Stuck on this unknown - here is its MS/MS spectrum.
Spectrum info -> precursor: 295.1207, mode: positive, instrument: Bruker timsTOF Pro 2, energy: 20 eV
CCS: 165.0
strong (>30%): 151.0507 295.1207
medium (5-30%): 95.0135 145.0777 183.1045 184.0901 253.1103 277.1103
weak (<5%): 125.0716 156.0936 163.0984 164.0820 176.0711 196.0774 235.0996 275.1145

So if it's [M+H]+, the molecule itself is 295.1207 - 1.0073 = 294.1134 Da.
Accurate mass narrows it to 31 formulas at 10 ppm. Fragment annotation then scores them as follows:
C15H19ClN2O2 -0.3 ppm, 94%
C13H15FN4O3 +2.1 ppm, 100%
C8H16ClFN8O +5.0 ppm, 96%
C16H14N4O2 +5.9 ppm, 97%
Fragment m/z 275.1145 (C13H15N4O3+) is derivable from C13H15FN4O3 only; C16H14N4O2 lacks the atoms for it.
Fragment-based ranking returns C13H15FN4O3; error = +2.1 ppm, RDBE = 8.
Top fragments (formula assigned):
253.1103 C11H14FN4O2+, loss of C2H2O
184.0901 C8H11FN3O+, loss of C5H5NO2
183.1045 C8H12FN4+, loss of C5H4O3
151.0507 C7H7N2O2+, loss of C6H9FN2O
145.0777 C6H10FN2O+, loss of C7H6N2O2
Substructure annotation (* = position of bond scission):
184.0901 *CC1CC(F)CN1c1nnc(C)o1
145.0777 *C(=O)NCC1CC(F)CN1*
Structure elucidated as n1nc(N2CC(F)CC2CNC(=O)c2ccoc2)oc1C; its formula is C13H15FN4O3.
